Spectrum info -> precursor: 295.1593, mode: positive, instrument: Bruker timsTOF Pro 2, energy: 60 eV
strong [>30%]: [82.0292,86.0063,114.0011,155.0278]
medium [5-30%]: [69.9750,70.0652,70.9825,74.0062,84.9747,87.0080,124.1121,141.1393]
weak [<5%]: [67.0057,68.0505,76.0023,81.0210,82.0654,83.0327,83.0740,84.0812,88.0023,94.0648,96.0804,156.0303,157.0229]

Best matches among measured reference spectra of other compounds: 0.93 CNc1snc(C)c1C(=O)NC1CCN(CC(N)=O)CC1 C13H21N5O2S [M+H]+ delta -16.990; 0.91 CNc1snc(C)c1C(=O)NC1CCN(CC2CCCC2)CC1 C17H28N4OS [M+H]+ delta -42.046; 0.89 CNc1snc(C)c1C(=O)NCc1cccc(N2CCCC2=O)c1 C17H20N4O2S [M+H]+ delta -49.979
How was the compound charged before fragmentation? [M+H]+
Q: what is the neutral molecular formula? C14H22N4OS
Anything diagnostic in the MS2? 84.0812 = tetrahydropyridinium (piperidine type)
Propose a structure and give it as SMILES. CNc1snc(C)c1C(=O)NC1CCN(C2CC2)CC1
Can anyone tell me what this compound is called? N-(1-cyclopropylpiperidin-4-yl)-3-methyl-5-(methylamino)-1,2-thiazole-4-carboxamide
